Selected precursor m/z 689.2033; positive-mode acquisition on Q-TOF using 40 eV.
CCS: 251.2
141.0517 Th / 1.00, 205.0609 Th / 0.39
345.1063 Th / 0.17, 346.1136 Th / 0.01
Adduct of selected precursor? [2M+H]+
So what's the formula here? C18H14F2N2O3
Fragment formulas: 205.0609 C10H9N2O3+
Groups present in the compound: amide, imide, benzene ring, aryl fluoride
Name: N-[1-(2,4-difluorophenyl)ethyl]-2-methyl-1,3-dioxo-2,3-dihydro-1H-isoindole-5-carboxamide
Elucidated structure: CC(NC(=O)c1ccc2c(c1)C(=O)N(C)C2=O)c1ccc(F)cc1F
